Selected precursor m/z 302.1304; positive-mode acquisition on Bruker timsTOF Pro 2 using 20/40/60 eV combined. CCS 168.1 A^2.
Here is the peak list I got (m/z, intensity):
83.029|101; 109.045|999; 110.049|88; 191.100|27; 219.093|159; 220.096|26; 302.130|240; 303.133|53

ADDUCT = [M+H]+
FORMULA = C16H16FN3O2
NAME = 1-[(4-fluorophenyl)methyl]-3-[(5-methyl-1,2-oxazol-3-yl)methyl]-1-(prop-2-yn-1-yl)urea
SMILES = C#CCN(Cc1ccc(F)cc1)C(=O)NCc1cc(C)on1
